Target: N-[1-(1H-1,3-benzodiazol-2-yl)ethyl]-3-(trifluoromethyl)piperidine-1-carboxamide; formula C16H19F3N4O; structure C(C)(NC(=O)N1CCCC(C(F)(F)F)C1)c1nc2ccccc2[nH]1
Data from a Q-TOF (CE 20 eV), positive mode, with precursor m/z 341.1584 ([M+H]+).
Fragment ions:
145.0763/7 188.0823/100 341.1588/10
CCS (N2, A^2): 176.0
